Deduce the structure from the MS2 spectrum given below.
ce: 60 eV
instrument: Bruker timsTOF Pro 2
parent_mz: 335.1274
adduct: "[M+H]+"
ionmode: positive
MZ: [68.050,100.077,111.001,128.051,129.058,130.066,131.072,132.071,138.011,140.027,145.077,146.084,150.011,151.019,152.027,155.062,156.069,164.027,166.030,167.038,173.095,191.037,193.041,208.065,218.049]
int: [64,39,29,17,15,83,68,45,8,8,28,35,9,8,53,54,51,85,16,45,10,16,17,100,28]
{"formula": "C16H19ClN4O2", "name": "(2R,4S)-N-[1-(3-chlorophenyl)-5-methyl-1H-pyrazol-3-yl]-4-methoxypyrrolidine-2-carboxamide", "smiles": "COC1CNC(C(=O)Nc2cc(C)n(-c3cccc(Cl)c3)n2)C1"}
